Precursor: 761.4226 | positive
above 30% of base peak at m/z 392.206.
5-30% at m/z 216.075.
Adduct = [2M+Na]+
Formula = C20H27N5O2
Precursor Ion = C40H54N10NaO4+
Fragments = 392.206 C20H27N5NaO2+; 216.075 C9H11N3NaO2+
Smiles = CC1CN(C)c2ccccc2N(C(=O)CN(C)C(=O)C(C)n2cccn2)C1
Instrument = Bruker timsTOF Pro 2
Collision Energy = 60 eV
Ccs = 270.4
